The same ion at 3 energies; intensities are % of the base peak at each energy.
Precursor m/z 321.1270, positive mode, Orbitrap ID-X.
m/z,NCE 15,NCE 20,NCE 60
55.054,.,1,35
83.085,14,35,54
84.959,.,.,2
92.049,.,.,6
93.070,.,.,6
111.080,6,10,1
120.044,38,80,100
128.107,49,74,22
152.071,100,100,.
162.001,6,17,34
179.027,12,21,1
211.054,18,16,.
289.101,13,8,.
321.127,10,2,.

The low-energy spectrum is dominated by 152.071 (C8H10NO2+), the high-energy spectrum by 120.044 (C7H6NO+).
1. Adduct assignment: [M+H]+
2. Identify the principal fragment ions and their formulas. 289.101 C15H17N2O2S+, 211.054 C9H11N2O2S+, 179.027 C8H7N2OS+, 162.001 C8H4NOS+, 152.071 C8H10NO2+, 128.107 C7H14NO+, 120.044 C7H6NO+, 83.085 C6H11+
3. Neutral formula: C16H20N2O3S
4. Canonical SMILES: c1cccc(C(=O)OC)c1NC(=S)NC(=O)C1CCCCC1
